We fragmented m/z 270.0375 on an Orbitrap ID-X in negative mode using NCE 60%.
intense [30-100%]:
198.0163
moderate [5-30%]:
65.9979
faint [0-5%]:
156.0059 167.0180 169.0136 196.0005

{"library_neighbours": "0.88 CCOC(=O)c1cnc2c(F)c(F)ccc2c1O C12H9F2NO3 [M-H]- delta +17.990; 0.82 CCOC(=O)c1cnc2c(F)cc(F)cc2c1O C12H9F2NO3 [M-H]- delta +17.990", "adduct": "[M-H]-", "candidate_formulas": "C12H8F3NO3 (-3.1 ppm), C7H11F2N3O4S (+3.5 ppm), C7H14FN3O3S2 (-4.7 ppm); 18 CHNOPSFCl formulas within 5 ppm", "formula": "C12H8F3NO3", "precursor_ion": "C12H7F3NO3-", "fragments": "169.0136 C8H2F3N-", "groups": "ester, benzene ring, pyridine, aryl fluoride", "smiles": "CCOC(=O)c1c[nH]c2c(F)c(F)c(F)cc2c1=O"}
